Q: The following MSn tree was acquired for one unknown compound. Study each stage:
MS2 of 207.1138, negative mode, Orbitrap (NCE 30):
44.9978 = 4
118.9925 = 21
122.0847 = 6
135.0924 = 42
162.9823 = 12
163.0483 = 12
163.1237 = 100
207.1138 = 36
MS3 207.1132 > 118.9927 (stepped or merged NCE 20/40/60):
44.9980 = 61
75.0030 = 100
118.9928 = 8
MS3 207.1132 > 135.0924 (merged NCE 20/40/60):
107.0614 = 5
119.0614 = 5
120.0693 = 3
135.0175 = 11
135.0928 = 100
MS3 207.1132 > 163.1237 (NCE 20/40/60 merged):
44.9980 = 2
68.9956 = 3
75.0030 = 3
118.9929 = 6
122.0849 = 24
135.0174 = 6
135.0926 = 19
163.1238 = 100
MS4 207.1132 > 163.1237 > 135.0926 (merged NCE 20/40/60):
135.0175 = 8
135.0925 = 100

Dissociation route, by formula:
C11H15N2O2- -(C3H4O2)-> C8H11N2-
C11H15N2O2- -(CO2)-> C10H15N2- -(C2H4)-> C8H11N2-
ADDUCT	[M-H]-
FORMULA	C11H16N2O2
SMILES	CC(C)c1nc2c([nH]1)CC(C(=O)O)CC2
